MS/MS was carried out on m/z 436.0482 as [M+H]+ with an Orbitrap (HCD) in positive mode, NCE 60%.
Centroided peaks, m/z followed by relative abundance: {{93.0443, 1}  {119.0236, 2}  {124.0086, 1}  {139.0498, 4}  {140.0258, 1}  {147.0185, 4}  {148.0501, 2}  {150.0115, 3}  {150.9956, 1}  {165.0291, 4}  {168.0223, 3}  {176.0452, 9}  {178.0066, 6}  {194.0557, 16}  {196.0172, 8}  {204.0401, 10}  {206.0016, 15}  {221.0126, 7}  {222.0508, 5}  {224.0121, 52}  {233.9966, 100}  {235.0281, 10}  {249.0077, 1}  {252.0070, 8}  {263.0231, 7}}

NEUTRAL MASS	435.0404
PRECURSOR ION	C17H15ClN5O5S+
FRAGMENTS	235.0281 C9H7N4O2S+; 233.9966 C9H4N3O3S+; 206.0016 C8H4N3O2S+; 204.0401 C9H6N3O3+; 176.0452 C8H6N3O2+
FORMULA	C17H14ClN5O5S
RDBE	13
GROUPS	carboxylic acid, amide, thioether, benzene ring, pyrimidine, aryl chloride
SMILES	O=C(O)CCc1nc2c(=O)[nH]c(SCC(=O)Nc3cccc(Cl)c3)nc2[nH]c1=O
